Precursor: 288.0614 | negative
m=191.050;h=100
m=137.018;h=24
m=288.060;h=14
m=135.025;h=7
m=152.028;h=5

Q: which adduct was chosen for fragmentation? [M-H]-. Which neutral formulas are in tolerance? C14H12FN3OS (+0.6 ppm), C7H20N3O3PS2 (+1.1 ppm), C7H16ClN3O7 (+3.5 ppm), C14H9F2N3O2 (+8.3 ppm), C19H12ClN (+9.9 ppm); 43 CHNOPSFCl formulas within 10 ppm. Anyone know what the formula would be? C14H12FN3OS. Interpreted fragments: 152.028 C6H6N3S-. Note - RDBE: 10. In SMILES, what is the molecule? Fc1ccc(Cc2nnc(NCc3ccsc3)o2)cc1. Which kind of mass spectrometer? Bruker timsTOF Pro 2. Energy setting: 20 eV. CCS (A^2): 172.1.
